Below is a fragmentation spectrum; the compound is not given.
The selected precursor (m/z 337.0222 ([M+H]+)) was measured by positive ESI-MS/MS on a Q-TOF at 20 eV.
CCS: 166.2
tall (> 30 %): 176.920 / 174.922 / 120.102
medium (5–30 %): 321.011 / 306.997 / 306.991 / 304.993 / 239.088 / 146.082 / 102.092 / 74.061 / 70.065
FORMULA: C11H17BrN2O3S
SMILES: COCCC(CO)NC(=O)NCc1ccc(Br)s1
